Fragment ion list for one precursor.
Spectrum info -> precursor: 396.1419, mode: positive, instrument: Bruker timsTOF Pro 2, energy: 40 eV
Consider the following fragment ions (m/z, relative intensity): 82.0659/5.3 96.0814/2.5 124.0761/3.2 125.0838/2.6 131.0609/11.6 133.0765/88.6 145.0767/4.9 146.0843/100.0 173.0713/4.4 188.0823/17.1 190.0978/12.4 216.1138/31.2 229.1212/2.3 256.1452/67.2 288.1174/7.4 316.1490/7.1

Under [M+H]+, neutral M equals 396.1419 - 1.0073 = 395.1346 Da.
Mass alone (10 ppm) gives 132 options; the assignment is C18H25N3O3S2, error +2.3 ppm, RDBE 8.
Given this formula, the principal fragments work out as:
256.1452 C15H18N3O+, loss of C3H8O2S2
216.1138 C12H14N3O+, loss of C6H12O2S2
190.0978 C10H12N3O+, loss of C8H14O2S2
188.0823 C10H10N3O+, loss of C8H16O2S2
146.0843 C9H10N2+, loss of C9H16NO3S2
133.0765 C8H9N2+, loss of C10H17NO3S2
131.0609 C8H7N2+, loss of C10H19NO3S2
Our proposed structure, CCSC1CCC(NC(=O)Cn2c(CS(C)(=O)=O)nc3ccccc32)C1, matches the formula C18H25N3O3S2.
